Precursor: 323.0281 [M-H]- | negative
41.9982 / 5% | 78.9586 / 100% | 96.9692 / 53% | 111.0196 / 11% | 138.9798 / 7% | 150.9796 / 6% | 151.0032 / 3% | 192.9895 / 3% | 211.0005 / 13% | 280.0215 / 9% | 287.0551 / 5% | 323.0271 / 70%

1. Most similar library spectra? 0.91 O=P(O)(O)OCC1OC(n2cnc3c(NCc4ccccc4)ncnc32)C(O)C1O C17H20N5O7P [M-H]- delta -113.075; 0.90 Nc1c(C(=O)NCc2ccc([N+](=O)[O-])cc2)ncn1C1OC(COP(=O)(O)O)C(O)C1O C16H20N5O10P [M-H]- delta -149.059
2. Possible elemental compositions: C10H11F6O3P (+1.2 ppm), C9H13N2O9P (-1.5 ppm), C8H11F2N6O2PS (-5.0 ppm); 58 CHNOPSFCl formulas within 5 ppm
3. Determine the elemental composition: C9H13N2O9P
4. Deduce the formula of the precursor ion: C9H12N2O9P-
5. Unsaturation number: 5
6. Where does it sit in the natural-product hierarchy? Carbohydrates; Nucleosides
7. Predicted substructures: alcohol; phosphate; pyrimidine
8. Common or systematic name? Uridine 5'-monophosphate
9. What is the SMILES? O=c1ccn(C2OC(COP(=O)(O)O)C(O)C2O)c(=O)[nH]1
10. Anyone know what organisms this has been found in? Homo sapiens, Caenorhabditis elegans, Escherichia coli
11. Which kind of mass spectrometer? Orbitrap ID-X
12. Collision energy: NCE 20/30/60 merged
